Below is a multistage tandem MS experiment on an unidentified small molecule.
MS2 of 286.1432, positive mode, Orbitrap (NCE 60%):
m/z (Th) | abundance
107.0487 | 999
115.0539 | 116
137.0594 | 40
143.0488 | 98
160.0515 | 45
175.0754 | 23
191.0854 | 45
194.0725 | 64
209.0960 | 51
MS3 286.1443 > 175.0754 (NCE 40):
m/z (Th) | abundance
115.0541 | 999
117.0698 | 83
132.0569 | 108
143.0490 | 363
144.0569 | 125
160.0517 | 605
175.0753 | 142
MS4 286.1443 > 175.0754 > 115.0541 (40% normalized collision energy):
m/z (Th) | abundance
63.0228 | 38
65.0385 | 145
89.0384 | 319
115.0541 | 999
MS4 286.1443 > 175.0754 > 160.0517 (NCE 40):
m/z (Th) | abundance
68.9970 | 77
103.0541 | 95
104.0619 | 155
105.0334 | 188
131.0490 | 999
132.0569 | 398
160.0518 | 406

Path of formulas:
C17H20NO3+ -(C6H9NO)-> C11H11O2+ -(C2H4O2)-> C9H7+
C17H20NO3+ -(C6H9NO)-> C11H11O2+ -(CH3)-> C10H8O2+
1. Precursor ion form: [M+H]+
2. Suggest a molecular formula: C17H19NO3
3. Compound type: Organoheterocyclic compounds / Isoquinolines and derivatives
4. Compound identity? Coclaurine
5. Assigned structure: COc1cc2c(cc1O)C(Cc1ccc(O)cc1)NCC2
6. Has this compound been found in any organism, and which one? Annona muricata, Stephania excentrica, among others
